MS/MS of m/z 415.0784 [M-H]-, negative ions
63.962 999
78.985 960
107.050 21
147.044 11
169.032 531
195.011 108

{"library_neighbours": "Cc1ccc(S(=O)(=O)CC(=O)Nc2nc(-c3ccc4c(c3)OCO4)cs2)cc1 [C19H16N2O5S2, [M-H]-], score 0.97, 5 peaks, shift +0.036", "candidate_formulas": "C22H21ClO4S (+1.8 ppm), C20H20N2O4S2 (-1.9 ppm), C9H21F4N6O2PS2 (+3.8 ppm), C17H21FN2O5S2 (-4.6 ppm); 135 CHNOPSFCl formulas within 5 ppm", "formula": "C20H20N2O4S2", "fragments": "195.011 C9H7O3S-; 169.032 C8H9O2S-; 78.985 CH3O2S-; 63.962 O2S-", "smiles": "COc1ccc(-c2nc(NC(=O)CS(=O)(=O)c3ccc(C)cc3)sc2C)cc1", "instrument": "Orbitrap ID-X", "collision_energy": "NCE 60"}
